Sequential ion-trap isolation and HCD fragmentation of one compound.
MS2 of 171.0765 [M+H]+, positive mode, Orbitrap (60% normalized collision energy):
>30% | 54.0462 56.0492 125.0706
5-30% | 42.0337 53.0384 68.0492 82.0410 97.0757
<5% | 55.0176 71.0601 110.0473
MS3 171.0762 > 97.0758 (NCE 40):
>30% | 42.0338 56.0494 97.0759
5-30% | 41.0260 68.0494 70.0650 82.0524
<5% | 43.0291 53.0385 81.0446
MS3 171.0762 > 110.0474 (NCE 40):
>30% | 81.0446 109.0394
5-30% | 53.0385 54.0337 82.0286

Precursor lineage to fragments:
C7H11N2O3+ -(C2H2O3)-> C5H9N2+
C7H11N2O3+ -(C2H5O2)-> C5H6N2O+
Composition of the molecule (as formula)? C7H10N2O3. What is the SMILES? CC1=NN(C)C(=O)C1CC(=O)O.
